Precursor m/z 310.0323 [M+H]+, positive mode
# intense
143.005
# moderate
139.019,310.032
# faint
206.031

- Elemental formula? C12H9ClFN5S
- What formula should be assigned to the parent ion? C12H10ClFN5S+
- Class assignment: Triazolopyrimidines
- SMILES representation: Cn1nnc2c(SCc3c(F)cccc3Cl)ncnc21
- MS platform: Orbitrap ID-X
- Collision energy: NCE 20%
